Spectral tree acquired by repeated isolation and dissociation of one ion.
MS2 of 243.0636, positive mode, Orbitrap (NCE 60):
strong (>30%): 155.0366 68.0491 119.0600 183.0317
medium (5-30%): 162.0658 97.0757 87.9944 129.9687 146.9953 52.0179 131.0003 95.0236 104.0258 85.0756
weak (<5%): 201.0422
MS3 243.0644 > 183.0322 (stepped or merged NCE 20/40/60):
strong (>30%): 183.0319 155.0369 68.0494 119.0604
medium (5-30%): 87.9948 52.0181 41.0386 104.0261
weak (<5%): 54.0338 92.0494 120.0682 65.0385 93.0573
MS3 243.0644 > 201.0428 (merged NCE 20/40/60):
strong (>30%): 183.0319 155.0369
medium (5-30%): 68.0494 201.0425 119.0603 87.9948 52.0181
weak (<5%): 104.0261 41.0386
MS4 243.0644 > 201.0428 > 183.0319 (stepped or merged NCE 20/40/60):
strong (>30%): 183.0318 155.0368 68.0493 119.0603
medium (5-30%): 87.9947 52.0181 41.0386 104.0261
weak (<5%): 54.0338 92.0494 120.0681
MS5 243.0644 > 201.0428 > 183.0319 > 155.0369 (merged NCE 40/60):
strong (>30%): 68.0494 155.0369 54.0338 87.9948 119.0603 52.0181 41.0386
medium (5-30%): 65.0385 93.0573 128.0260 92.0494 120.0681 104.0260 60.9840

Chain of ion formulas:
C9H12ClN4O2+ -(CH4N2O)-> C8H8ClN2O+
C9H12ClN4O2+ -(CH2N2)-> C8H10ClN2O2+ -(H2O)-> C8H8ClN2O+ -(CO)-> C7H8ClN2+
ADDUCT	[M+H]+
FORMULA	C9H11ClN4O2
CLASS	Organoheterocyclic compounds > Diazines > Pyrimidines and pyrimidine derivatives
SMILES	N=C1CCCN1Cc1nc(O)nc(O)c1Cl
NAME	Tipiracil
